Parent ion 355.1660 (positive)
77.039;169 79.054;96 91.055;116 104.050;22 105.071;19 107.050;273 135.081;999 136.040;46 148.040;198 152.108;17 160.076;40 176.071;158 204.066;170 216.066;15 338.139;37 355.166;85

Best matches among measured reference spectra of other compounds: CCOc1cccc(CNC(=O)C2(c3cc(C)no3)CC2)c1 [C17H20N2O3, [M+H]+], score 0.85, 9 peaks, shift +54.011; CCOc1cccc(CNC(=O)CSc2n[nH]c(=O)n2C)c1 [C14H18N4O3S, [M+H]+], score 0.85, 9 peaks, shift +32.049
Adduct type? [M+H]+
Mass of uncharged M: 354.1580
Possible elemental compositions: C20H22N2O4 (+2.2 ppm), C10H23FN8O3S (-3.0 ppm), C17H26ClF3O2 (+3.9 ppm), C11H21F3N8S (+7.1 ppm), C16H24FN4O2P (-9.5 ppm); 63 CHNOPSFCl formulas within 10 ppm
Formula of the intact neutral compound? C20H22N2O4
Top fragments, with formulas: 148.040 C8H6NO2+; 135.081 C9H11O+; 107.050 C7H7O+
Enter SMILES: CCOc1cccc(CNC(=O)CCCn2c(=O)oc3ccccc32)c1
MS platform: Bruker timsTOF Pro 2
Which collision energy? 20/40/60 eV combined
Collision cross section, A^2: 192.5
